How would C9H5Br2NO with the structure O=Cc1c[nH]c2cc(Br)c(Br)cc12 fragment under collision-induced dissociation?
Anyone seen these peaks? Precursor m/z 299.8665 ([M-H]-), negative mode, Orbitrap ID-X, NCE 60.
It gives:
78.9182 (100.0) [Br-] 219.9394 (11.4) [C9H3BrNO-] 299.8654 (9.2) [C9H4Br2NO-] 220.9472 (6.6) [C9H4BrNO-] 142.0290 (4.7) [C9H4NO-]
